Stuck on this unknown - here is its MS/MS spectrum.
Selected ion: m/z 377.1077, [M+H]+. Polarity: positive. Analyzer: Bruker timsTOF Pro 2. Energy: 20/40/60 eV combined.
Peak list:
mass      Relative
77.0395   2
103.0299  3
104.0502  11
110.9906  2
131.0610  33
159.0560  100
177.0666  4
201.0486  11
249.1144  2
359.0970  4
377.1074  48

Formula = C20H16N4O2S
Name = 5-methyl-N-[3-(thiophene-2-amido)phenyl]imidazo[1,2-a]pyridine-2-carboxamide
Smiles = Cc1cccc2nc(C(=O)Nc3cccc(NC(=O)c4cccs4)c3)cn12
